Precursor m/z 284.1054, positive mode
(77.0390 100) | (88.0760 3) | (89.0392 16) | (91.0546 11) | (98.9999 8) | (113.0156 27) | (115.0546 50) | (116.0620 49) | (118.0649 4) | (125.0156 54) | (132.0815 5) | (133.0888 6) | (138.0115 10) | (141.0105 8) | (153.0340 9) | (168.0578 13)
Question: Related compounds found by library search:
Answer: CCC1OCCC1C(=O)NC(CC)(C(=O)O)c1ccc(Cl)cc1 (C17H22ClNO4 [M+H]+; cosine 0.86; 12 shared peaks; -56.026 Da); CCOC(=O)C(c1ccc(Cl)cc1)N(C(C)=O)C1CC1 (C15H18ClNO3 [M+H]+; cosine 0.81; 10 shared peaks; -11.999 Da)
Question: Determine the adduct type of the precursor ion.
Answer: [M+H]+
Question: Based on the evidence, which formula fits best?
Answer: C14H18ClNO3
Question: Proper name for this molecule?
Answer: 2-(4-chlorophenyl)-2-(2-methylpropanamido)butanoic acid
Question: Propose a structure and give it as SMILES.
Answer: CCC(NC(=O)C(C)C)(C(=O)O)c1ccc(Cl)cc1
Question: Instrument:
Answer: Bruker timsTOF Pro 2
Question: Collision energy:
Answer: 60 eV
